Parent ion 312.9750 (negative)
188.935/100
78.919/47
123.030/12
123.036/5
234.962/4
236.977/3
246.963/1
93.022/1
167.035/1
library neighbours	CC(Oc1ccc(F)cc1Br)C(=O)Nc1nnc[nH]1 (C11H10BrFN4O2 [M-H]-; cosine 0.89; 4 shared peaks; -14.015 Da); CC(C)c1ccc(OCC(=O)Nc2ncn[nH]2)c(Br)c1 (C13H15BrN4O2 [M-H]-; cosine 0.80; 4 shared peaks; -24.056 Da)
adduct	[M-H]-
formula	C10H8BrFN4O2
fragments	188.935 C6H3BrFO-, 123.030 C4H3N4O-, 78.919 Br-
diagnostic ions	78.919 = bromide
smiles	O=C(COc1ccc(Br)cc1F)Nc1nnc[nH]1
instrument	Bruker timsTOF Pro 2
collision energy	40 eV
ccs	158.7
